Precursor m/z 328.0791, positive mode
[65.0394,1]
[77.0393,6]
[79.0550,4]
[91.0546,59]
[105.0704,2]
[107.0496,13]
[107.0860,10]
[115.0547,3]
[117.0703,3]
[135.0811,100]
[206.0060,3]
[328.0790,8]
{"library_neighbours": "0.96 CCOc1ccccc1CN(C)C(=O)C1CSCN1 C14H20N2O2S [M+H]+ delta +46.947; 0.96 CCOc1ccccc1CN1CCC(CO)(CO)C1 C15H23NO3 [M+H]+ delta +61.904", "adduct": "[M+H]+", "formula": "C13H17N3O3S2", "fragments": "135.0811 C9H11O+, 107.0860 C8H11+, 107.0496 C7H7O+, 91.0546 C7H7+, 77.0393 C6H5+", "name": "2-{[(2-ethoxyphenyl)methyl]amino}-4-methyl-1,3-thiazole-5-sulfonamide", "smiles": "CCOc1ccccc1CNc1nc(C)c(S(N)(=O)=O)s1", "instrument": "Bruker timsTOF Pro 2", "collision_energy": "stepped 20/40/60 eV", "ccs": "172.7"}
